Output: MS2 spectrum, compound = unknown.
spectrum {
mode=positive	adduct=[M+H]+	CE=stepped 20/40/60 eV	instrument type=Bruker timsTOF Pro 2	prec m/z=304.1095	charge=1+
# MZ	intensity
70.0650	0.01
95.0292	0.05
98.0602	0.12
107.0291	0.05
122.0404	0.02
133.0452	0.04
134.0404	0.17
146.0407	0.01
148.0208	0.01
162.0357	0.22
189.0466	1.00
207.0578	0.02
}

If [M+H]+ is correct, the neutral compound is 304.1095 - 1.0073 = 303.1022 Da.
Elemental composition C15H14FN3O3 (+1.0 ppm, RDBE 10), picked from 47 formulas within 10 ppm.
Annotated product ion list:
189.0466 C10H6FN2O+, loss of C5H9NO2
98.0602 C5H8NO+, loss of C10H7FN2O2
95.0292 C6H4F+, loss of C9H11N3O3
In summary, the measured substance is O(CC1CCC(=O)N1)C(=O)c1c[nH]nc1-c1ccc(F)cc1, of composition C15H14FN3O3.
